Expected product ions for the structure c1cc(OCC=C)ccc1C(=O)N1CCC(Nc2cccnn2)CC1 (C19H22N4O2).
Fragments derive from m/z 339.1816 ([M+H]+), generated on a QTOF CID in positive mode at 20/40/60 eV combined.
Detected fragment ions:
S [30-100%] at m/z 161.0602.
M [5-30%] at m/z 105.0703, 119.0497, 121.0288, 339.1821.
W [0-5%] at m/z 79.0547, 91.0545, 93.0335, 115.0546, 133.0653.
CCS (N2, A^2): 185.1
